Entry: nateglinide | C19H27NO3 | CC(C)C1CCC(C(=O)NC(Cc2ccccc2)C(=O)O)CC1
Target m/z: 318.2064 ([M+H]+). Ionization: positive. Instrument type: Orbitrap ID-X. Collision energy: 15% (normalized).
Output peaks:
69.0697 [15%] <C5H9+>
120.0806 [51%] <C8H10N+>
125.1325 [60%] <C9H17+>
166.0865 [100%] <C9H12NO2+>
